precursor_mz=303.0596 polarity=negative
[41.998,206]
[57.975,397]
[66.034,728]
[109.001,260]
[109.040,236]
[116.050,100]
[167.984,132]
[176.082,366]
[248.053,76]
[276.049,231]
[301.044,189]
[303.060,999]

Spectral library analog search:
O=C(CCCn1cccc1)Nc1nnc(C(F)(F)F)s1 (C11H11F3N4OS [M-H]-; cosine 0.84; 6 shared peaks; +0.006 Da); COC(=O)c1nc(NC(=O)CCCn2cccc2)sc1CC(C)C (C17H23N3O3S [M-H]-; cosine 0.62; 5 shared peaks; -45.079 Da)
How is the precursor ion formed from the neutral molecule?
[M-H]-
Calculate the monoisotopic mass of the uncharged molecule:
304.0670
What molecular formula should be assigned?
C18H12N2OS
Q: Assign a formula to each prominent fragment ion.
276.049 C17H10NOS-, 248.053 C16H10NS-, 41.998 CNO-
Substructure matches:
nitrile; benzene ring; pyridine; thiophene
Compound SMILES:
N#Cc1c(-c2cccs2)c2c([nH]c1=O)-c1ccccc1CC2
Instrument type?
Orbitrap ID-X
Collision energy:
NCE 60
